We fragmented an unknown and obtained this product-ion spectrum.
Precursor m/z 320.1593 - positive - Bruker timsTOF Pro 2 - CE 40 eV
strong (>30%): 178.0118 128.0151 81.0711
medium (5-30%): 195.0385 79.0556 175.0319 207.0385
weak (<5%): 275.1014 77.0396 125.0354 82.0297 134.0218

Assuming [M+H]+, what neutral mass results? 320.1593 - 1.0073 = 319.1520 Da.
The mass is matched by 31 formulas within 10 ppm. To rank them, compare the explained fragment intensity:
C9H18FN9O3 +1.1 ppm, 100%
C14H20F3N3O2 +4.0 ppm, 100%
C10H22N7O3P -0.5 ppm, 96%
C12H25N5OS2 +6.2 ppm, 96%
No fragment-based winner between C14H20F3N3O2 and C9H18FN9O3; C14H20F3N3O2 is assigned (+4.0 ppm, RDBE 5).
Assigned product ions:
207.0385 C7H6F3N2O2+, loss of C7H15N
195.0385 C6H6F3N2O2+, loss of C8H15N
178.0118 C6H3F3NO2+, loss of C8H18N2
175.0319 C6H5F2N2O2+, loss of C8H16FN
81.0711 C6H9+, loss of C8H12F3N3O2
For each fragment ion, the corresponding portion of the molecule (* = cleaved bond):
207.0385 *CNC(=O)c1c(C)noc1C(F)(F)F
195.0385 *NC(=O)c1c(C)noc1C(F)(F)F
178.0118 *C(=O)c1c(C)noc1C(F)(F)F
81.0711 *CC1(*)CCCC1
Our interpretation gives N-{[1-(dimethylamino)cyclopentyl]methyl}-3-methyl-5-(trifluoromethyl)-1,2-oxazole-4-carboxamide (C14H20F3N3O2): Cc1noc(C(F)(F)F)c1C(=O)NCC1(N(C)C)CCCC1
